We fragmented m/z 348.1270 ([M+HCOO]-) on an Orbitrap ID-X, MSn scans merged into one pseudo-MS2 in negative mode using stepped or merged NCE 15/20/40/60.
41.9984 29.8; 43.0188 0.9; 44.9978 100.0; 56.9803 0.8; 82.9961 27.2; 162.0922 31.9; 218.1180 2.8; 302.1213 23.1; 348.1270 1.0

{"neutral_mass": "303.1293", "candidate_formulas": "C17H21NO2S (-1.7 ppm), C14H19F2NO4 (+1.9 ppm), C11H24Cl2FN3O (+2.5 ppm), C10H21N7S2 (-3.9 ppm), C12H24F3NS2 (-4.7 ppm); 16 CHNOPSFCl formulas within 5 ppm", "formula": "C17H21NO2S", "precursor_ion": "C18H22NO4S-", "fragments": "302.1213 C17H20NO2S-, 162.0922 C10H12NO-, 82.9961 C4H3S-, 41.9984 CNO-", "neutral_losses": "CH2O2 (formic acid from the adduct) to 302.1213", "smiles": "CCC(C(=O)NCCC(O)c1cccs1)c1ccccc1"}
